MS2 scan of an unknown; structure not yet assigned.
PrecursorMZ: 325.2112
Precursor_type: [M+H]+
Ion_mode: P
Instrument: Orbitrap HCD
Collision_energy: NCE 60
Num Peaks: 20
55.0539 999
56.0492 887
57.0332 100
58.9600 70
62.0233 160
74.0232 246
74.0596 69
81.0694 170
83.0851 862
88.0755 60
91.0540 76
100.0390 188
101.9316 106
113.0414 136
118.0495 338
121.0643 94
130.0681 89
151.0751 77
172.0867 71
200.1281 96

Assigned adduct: [M+H]+. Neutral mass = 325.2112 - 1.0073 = 324.2039 Da.
We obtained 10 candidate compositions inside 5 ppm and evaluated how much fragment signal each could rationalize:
C11H29N6O3P +0.1 ppm, 85%
C10H25FN8O3 +1.7 ppm, 85%
C17H28N2O4 -3.0 ppm, 90%
C15H27F3N2O2 +4.5 ppm, 76%
Formula C17H28N2O4 matches the most product ion signal (-3.0 ppm, 5 rings plus double bonds).
Product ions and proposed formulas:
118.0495 C4H8NO3+, loss of C13H21NO
83.0851 C6H11+, loss of C11H18N2O4
74.0232 C2H4NO2+, loss of C15H25NO2
56.0492 C3H6N+, loss of C14H23NO4
55.0539 C4H7+, loss of C13H22N2O4
Annotation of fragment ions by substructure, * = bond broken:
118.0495 *OCC1CN(*)C(=O)O1
74.0232 *COC(=O)N*
Output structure O=C(NC1CCCCC1)OCC1CN(C2CCCCC2)C(=O)O1, formula C17H28N2O4.
